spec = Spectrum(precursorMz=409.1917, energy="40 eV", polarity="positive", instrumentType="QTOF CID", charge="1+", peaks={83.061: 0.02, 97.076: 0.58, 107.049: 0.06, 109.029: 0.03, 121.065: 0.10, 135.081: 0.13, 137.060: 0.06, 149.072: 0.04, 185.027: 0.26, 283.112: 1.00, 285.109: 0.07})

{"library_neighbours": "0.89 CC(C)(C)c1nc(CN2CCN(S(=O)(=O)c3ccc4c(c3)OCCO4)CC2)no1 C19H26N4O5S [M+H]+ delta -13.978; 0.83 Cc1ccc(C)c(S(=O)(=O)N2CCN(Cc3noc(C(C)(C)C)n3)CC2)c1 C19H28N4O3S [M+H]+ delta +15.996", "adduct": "[M+H]+", "formula": "C19H28N4O4S", "fragments": "283.112 C13H19N2O3S+, 185.027 C8H9O3S+, 149.072 C8H9N2O+, 121.065 C8H9O+, 107.049 C7H7O+, 97.076 C5H9N2+", "smiles": "S(=O)(=O)(c1ccc(OCC)cc1)N1CCN(Cc2noc(C(C)(C)C)n2)CC1", "name": "1-[(5-tert-butyl-1,2,4-oxadiazol-3-yl)methyl]-4-(4-ethoxybenzenesulfonyl)piperazine"}
